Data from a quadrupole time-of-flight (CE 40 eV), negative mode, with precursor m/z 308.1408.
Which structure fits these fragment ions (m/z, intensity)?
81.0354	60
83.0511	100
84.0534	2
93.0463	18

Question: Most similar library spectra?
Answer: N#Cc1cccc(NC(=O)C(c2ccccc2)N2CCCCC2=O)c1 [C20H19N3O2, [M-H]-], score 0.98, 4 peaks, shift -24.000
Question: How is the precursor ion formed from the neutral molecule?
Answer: [M-H]-
Question: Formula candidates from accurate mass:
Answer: C18H19N3O2 (+1.1 ppm), C8H17F2N9O2 (+2.4 ppm), C8H20FN9OS (-4.8 ppm), C12H24ClN3O4 (+8.2 ppm), C14H15N9 (+9.8 ppm); 27 CHNOPSFCl formulas within 10 ppm
Question: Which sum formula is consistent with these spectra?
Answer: C18H19N3O2
Question: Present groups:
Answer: amide, lactam, benzene ring, pyridine
Question: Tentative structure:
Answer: O=C(Nc1ccncc1)C(c1ccccc1)N1CCCCC1=O
